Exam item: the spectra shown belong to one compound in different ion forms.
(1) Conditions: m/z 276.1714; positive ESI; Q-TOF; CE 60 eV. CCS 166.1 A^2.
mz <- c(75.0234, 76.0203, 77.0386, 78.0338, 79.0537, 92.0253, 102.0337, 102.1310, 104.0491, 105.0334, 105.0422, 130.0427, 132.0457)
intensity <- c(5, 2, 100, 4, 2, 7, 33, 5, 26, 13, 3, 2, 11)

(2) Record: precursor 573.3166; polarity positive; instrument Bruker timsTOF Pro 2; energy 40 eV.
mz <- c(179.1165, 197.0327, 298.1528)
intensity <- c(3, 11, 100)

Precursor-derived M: 275.1641 from 276.1714 as [M+H]+; 275.1637 from 573.3166 as [2M+Na]+.
Question: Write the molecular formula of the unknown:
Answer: C15H21N3O2
Question: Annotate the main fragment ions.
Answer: from the [2M+Na]+ precursor, 298.1528 C15H21N3NaO2+, 197.0327 C9H6N2NaO2+, 179.1165 C8H16N2NaO+
Question: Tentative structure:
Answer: CCCN(CCC)C(=O)NCc1noc2ccccc12
